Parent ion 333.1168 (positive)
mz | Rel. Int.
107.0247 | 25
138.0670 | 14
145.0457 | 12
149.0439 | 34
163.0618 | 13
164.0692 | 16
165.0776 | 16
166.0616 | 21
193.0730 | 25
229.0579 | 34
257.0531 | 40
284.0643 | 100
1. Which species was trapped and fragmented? [M+H]+
2. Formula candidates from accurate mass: C16H14F2N4O2 (+3.1 ppm), C14H20O9 (-3.6 ppm), C13H18ClF5N2 (+5.0 ppm), C11H20F3N2O4P (-5.3 ppm); 70 CHNOPSFCl formulas within 10 ppm
3. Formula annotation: C16H14F2N4O2
4. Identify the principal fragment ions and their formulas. 284.0643 C15H8F2N3O+, 193.0730 C8H9N4O2+, 165.0776 C7H9N4O+, 163.0618 C7H7N4O+
5. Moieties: alcohol; benzene ring; pyrrolidine; pyrimidine; aryl fluoride
6. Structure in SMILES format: Cc1noc2ncnc(N3CC(O)CC3c3cc(F)ccc3F)c12
7. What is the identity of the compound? 5-(2,5-difluorophenyl)-1-{3-methyl-[1,2]oxazolo[5,4-d]pyrimidin-4-yl}pyrrolidin-3-ol
8. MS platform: Bruker timsTOF Pro 2
9. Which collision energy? 40 eV
10. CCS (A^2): 171.9
